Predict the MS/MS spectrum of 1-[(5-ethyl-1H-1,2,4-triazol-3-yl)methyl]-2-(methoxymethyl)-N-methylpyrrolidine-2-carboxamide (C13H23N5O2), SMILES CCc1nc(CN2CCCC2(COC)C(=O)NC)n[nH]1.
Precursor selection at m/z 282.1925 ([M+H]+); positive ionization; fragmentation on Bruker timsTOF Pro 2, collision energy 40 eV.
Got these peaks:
80.050;6 82.065;10 94.066;19 96.082;11 98.061;100 110.061;8 110.072;51 112.087;7 113.084;86 126.092;18 150.103;40 153.103;6 191.130;65 193.144;8 219.124;15 223.156;48
CCS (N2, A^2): 166.2
